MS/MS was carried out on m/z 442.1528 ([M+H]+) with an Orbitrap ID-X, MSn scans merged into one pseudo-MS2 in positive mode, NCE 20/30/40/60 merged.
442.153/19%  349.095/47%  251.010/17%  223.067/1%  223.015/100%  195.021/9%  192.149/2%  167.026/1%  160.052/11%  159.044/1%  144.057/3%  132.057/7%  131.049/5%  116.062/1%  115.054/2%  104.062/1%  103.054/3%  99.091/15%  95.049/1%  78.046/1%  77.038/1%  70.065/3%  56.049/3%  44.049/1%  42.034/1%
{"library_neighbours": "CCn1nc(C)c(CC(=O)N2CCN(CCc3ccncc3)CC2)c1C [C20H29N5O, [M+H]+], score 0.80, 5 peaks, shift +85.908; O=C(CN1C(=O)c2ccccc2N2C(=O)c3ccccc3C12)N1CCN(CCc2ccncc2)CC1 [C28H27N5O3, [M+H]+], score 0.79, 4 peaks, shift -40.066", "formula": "C23H24ClN3O4", "fragments": "349.095 C17H18ClN2O4+, 251.010 C12H8ClO4+, 223.015 C11H8ClO3+, 195.021 C10H8ClO2+, 131.049 C9H7O+, 99.091 C5H11N2+, 56.049 C3H6N+", "smiles": "c1(CC(=O)N2CCN(CCc3ccccn3)CC2)c(C)c2cc(Cl)c(O)cc2oc1=O"}
